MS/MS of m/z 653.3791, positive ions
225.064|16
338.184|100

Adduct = [2M+Na]+
Neutral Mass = 315.1947
Formula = C18H25N3O2
Precursor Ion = C36H50N6NaO4+
Rdbe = 8
Smiles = CCC1CCCCN1C(=O)NC1CCN(c2ccccc2)C1=O
Name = 2-ethyl-N-(2-oxo-1-phenylpyrrolidin-3-yl)piperidine-1-carboxamide
Instrument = Bruker timsTOF Pro 2
Collision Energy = 40 eV
Ccs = 254.8
